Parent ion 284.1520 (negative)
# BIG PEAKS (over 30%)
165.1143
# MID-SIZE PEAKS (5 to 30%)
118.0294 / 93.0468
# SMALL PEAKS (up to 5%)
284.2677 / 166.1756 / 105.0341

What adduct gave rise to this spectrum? [M-H]-
Exact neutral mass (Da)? 285.1590
Which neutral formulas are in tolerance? C15H19N5O (+1.1 ppm), C12H20FN5O2 (-2.9 ppm), C14H24ClN3O (-5.3 ppm), C12H25F2NO2S (+6.6 ppm), C9H24ClN5O3 (+8.8 ppm); 15 CHNOPSFCl formulas within 10 ppm
So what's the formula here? C15H19N5O
Exercise: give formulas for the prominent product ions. 165.1143 C8H13N4-, 118.0294 C7H4NO-, 105.0341 C7H5O-, 93.0468 C5H5N2-
Structure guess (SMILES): CN1CCN(C(=O)Cc2cccnc2)CC1c1ncc[nH]1
Instrument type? Bruker timsTOF Pro 2
Energy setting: stepped 20/40/60 eV
Collision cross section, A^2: 167.0
